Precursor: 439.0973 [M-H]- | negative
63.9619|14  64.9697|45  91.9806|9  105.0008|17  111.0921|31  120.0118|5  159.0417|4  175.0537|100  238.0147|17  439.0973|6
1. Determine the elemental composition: C17H23F3N2O4S2
2. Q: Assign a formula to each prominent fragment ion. 111.0921 C6H11N2-; 105.0008 C3H5O2S-; 91.9806 CH2NO2S-; 64.9697 HO2S-; 63.9619 O2S-
3. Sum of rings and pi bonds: 6
4. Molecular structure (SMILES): C1(S(=O)(=O)N2CCC(CNS(=O)(=O)Cc3ccc(C(F)(F)F)cc3)CC2)CC1
5. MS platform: Orbitrap ID-X
6. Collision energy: NCE 45%
